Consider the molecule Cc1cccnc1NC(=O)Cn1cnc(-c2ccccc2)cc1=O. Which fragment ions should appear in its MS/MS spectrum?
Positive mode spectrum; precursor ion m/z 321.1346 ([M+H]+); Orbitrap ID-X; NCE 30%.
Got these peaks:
strong (>30%): 213.0660 109.0757
medium (5-30%): 149.0707 203.0815 185.0709 55.0176
